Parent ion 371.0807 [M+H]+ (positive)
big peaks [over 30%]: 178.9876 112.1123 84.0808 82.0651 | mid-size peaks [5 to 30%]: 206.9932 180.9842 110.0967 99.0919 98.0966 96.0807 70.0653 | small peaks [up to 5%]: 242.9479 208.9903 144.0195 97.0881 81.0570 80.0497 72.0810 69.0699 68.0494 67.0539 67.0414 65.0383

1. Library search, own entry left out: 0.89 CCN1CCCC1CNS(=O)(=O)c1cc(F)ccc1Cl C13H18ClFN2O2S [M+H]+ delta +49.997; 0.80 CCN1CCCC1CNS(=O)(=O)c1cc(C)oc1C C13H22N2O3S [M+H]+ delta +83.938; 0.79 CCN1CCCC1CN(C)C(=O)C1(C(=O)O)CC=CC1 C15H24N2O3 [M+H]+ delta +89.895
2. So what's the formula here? C14H18ClF3N2O2S
3. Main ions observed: 178.9876 C7H3ClF3+, 112.1123 C7H14N+, 98.0966 C6H12N+, 84.0808 C5H10N+, 82.0651 C5H8N+
4. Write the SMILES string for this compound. CCN1CCCC(NS(=O)(=O)c2ccc(Cl)c(C(F)(F)F)c2)C1
5. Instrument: Bruker timsTOF Pro 2
6. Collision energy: 60 eV
7. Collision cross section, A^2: 183.9
